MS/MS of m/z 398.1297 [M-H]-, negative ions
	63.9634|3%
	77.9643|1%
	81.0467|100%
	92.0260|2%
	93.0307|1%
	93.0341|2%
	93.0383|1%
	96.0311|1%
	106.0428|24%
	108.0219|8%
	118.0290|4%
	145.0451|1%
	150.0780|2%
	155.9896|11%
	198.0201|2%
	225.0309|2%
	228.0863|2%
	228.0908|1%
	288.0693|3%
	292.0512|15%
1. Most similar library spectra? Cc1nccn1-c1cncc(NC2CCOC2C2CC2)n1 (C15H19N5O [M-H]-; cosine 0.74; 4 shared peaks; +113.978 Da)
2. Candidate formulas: C11H23ClFN9O2S (+0.4 ppm), C12H27ClN7O2PS (-0.8 ppm), C19H21N5O3S (+1.2 ppm), C11H25F4N5O2S2 (-4.0 ppm), C14H21F4N5O2S (+4.4 ppm); 131 CHNOPSFCl formulas within 10 ppm
3. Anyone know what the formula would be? C19H21N5O3S
4. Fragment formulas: 292.0512 C11H10N5O3S-, 63.9634 O2S-
5. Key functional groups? sulfonamide, benzene ring
6. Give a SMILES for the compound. CC(NS(=O)(=O)c1ccc(OCc2ccccc2)cc1)c1nnnn1C1CC1
7. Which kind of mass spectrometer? Bruker timsTOF Pro 2
8. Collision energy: 40 eV
9. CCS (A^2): 199.0
